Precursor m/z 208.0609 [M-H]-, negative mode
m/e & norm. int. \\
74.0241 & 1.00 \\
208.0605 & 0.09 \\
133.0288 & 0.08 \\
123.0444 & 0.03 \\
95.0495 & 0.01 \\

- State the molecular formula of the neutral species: C10H11NO4
- Major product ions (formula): 133.0288 C8H5O2-, 74.0241 C2H4NO2-
- Please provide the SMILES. O=C(O)CNC(=O)Cc1ccc(O)cc1
- Title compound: 4-Hydroxyphenylacetylglycine
- MS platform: Orbitrap ID-X
- Energy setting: merged NCE 20/30/60
